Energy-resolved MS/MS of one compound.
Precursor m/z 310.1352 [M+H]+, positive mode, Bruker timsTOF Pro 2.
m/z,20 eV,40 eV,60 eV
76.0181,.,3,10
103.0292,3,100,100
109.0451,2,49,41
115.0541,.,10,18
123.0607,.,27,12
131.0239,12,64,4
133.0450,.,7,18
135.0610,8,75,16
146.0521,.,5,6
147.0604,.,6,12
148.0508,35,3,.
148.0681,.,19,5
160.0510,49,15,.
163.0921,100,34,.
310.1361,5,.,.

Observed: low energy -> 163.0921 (C11H12F+) base peak; high energy -> 103.0292 (C6H3N2+) base peak.
Question: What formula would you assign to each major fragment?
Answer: 163.0921 C11H12F+, 160.0510 C8H6N3O+, 148.0681 C10H9F+, 148.0508 C7H6N3O+, 147.0604 C10H8F+, 135.0610 C9H8F+, 133.0450 C9H6F+, 131.0239 C7H3N2O+
Question: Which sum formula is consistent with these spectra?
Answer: C18H16FN3O
Question: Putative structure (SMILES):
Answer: CC1CCN(C(=O)c2ccc(C#N)cn2)C1c1cccc(F)c1
